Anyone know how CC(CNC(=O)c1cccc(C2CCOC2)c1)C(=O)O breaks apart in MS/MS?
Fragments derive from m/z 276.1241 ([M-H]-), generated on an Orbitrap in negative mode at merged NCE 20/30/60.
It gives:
{x=41.9979 y=57 CNO-, x=93.0338 y=3, x=190.0861 y=100 C11H12NO2-, x=210.0216 y=7, x=276.1226 y=88 C15H18NO4-}
